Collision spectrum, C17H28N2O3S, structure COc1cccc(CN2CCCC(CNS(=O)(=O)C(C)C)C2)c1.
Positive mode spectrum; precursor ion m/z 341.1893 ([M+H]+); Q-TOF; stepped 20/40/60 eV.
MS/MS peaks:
     Mass Rel. Int. assignment
=============================
 121.0657       100    C8H9O+
 341.1905        77 C17H29N2O3S+
  91.0549        32     C7H7+
  77.0389         8     C6H5+
  78.0465         5     C6H6+
  96.0813         4   C6H10N+
 106.0423         3    C7H6O+
 219.1159         2 C9H19N2O2S+
CCS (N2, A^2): 181.8
